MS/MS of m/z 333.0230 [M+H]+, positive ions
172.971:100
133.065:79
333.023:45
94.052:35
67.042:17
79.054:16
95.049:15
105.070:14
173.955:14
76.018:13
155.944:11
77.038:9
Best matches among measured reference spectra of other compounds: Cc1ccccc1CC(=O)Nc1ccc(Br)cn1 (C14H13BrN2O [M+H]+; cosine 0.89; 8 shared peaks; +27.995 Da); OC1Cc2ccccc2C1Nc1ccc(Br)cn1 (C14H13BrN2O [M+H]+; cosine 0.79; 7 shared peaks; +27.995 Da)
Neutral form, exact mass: 332.0160
Chemical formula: C15H13BrN2O2
Major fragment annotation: 172.971 C5H6BrN2+; 133.065 C9H9O+; 105.070 C8H9+; 94.052 C5H6N2+; 79.054 C6H7+
Which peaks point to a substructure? 77.038 = phenyl
Structure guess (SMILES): O=C(Cc1ccc2c(c1)CCO2)Nc1ccc(Br)cn1
MS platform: Orbitrap ID-X, MSn scans merged into one pseudo-MS2
CE: merged NCE 20/30/40/60
